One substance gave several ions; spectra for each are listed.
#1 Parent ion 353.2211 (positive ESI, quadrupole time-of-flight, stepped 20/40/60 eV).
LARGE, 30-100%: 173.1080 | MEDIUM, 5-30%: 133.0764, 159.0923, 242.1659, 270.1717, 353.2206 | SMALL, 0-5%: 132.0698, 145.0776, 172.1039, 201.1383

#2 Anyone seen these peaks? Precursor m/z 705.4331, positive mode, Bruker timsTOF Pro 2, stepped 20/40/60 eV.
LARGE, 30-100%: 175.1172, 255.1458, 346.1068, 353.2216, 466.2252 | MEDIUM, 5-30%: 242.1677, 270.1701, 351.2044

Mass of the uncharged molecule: 352.2138 from 353.2211 as [M+H]+, 352.2129 from 705.4331 as [2M+H]+.
FORMULA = C18H24N8
FRAGMENTS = from the [2M+H]+ precursor, 353.2216 C18H25N8+, 351.2044 C18H23N8+, 270.1701 C15H20N5+, 255.1458 C14H17N5+
SMILES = n1ncc(CN2CC(C)CN(Cc3cnnn3C)c3ccccc32)n1C
